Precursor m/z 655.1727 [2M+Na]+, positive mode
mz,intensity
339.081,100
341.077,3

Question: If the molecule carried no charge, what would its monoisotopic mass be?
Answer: 316.0915
Question: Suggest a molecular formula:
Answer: C13H20N2O3S2
Question: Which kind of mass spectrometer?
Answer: Bruker timsTOF Pro 2
Question: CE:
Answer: 20 eV
Question: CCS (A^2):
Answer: 236.0
